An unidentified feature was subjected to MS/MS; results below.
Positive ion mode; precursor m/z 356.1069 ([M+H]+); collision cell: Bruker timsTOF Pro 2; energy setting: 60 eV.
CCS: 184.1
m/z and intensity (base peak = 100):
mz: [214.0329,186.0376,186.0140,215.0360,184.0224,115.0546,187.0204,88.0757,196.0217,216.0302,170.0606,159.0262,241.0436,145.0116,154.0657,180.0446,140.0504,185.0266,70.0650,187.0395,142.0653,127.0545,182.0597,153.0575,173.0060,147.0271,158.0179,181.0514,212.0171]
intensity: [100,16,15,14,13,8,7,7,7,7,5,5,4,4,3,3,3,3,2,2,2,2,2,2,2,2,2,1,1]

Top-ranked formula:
C18H17N3O3S
Candidate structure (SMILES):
O=C(Cc1nc2scc(-c3ccccc3)c2c(=O)[nH]1)N1CCOCC1
